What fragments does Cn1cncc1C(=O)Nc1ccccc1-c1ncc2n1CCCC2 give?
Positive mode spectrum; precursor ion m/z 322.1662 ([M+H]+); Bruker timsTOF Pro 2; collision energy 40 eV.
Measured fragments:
81.0458	10	C4H5N2+
83.0601	16	C4H7N2+
109.0398	56	C5H5N2O+
198.0679	24	C11H8N3O+
199.0764	3	C11H9N3O+
240.1139	100	C14H14N3O+
304.1559	7	C18H18N5+
CCS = 176.7
